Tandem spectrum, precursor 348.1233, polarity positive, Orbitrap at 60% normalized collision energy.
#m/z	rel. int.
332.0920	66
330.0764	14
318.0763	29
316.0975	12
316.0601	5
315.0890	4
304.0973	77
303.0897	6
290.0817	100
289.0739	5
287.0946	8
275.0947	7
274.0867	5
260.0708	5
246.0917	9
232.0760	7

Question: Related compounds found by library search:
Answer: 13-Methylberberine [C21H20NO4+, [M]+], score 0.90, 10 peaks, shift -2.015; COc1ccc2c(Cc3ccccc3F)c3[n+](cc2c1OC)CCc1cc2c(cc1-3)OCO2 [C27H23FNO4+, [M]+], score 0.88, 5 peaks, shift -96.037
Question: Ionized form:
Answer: [M]+
Question: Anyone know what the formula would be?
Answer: C21H18NO4+
Question: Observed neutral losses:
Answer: CH4O (methanol) to 316.0975
Question: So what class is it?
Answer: Benzophenanthridine alkaloids / Quaternary benzophenanthridine alkaloids
Question: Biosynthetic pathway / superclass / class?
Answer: Alkaloids / Tyrosine alkaloids / Isoquinoline alkaloids
Question: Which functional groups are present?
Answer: methoxy, benzene ring, pyridine
Question: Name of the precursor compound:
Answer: chelerythrine
Question: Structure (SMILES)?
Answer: COc1ccc2c(c[n+](C)c3c4cc5c(cc4ccc23)OCO5)c1OC
Question: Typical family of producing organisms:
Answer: Papaveraceae
